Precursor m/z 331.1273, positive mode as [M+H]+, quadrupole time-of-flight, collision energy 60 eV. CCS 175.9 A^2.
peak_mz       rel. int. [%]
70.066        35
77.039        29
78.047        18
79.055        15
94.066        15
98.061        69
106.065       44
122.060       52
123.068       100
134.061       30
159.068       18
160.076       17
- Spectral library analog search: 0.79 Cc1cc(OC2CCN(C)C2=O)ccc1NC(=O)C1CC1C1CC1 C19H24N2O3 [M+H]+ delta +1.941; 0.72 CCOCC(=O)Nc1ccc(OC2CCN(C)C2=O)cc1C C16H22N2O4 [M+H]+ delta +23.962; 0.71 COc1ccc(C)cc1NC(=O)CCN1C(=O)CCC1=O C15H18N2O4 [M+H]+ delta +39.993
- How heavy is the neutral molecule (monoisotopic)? 330.1191
- Deduce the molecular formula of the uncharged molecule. C15H17F3N2O3
- Annotate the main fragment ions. 123.068 C7H9NO+, 122.060 C7H8NO+, 98.061 C5H8NO+
- Is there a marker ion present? 77.039 = phenyl; 70.066 = pyrrolinium (proline/pyrrolidine immonium)
- Rings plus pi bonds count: 7
- Any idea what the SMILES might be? Cc1ccc(NC(=O)C2CC(=O)N(C)C2)c(OCC(F)(F)F)c1
- Which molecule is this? 1-methyl-N-[4-methyl-2-(2,2,2-trifluoroethoxy)phenyl]-5-oxopyrrolidine-3-carboxamide
